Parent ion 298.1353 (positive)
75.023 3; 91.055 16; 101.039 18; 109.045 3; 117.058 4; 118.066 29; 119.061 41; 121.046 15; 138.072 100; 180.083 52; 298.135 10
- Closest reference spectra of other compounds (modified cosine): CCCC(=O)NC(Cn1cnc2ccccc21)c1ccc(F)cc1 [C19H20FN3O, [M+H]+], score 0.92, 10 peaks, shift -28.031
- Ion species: [M+H]+
- Formulas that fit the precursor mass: C17H16FN3O (+1.0 ppm), C15H21FNO2P (-4.6 ppm), C12H16F5N3 (+5.3 ppm), C9H15N9O3 (-5.9 ppm); 27 CHNOPSFCl formulas within 10 ppm
- What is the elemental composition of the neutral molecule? C17H16FN3O
- Unsaturation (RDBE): 11
- Suggested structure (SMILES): CC(=O)NC(Cn1cnc2ccccc21)c1ccc(F)cc1
- Instrument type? Bruker timsTOF Pro 2
- Which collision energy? stepped 20/40/60 eV
- CCS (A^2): 168.2
